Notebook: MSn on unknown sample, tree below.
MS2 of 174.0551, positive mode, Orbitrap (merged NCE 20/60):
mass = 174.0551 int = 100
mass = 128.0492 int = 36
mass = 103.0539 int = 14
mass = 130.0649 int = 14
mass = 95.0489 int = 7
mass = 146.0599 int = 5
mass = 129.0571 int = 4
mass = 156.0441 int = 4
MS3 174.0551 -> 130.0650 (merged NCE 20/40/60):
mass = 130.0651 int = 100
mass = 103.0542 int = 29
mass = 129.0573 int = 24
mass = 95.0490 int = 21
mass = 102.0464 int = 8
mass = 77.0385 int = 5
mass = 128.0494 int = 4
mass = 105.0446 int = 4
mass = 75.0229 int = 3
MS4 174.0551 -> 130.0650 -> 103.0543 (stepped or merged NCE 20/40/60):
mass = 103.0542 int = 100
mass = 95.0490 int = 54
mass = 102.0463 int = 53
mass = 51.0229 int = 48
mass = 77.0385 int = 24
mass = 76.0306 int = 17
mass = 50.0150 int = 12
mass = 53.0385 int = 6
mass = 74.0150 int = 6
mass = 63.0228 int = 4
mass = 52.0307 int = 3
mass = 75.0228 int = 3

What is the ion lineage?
C10H8NO2+ -(CO2)-> C9H8N+ -(CHN)-> C8H7+
Name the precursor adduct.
[M+H]+
Neutral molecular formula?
C10H7NO2
Compound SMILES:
O=C(O)c1cccc2ccncc12
Proper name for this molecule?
Isoquinoline-8-carboxylic acid
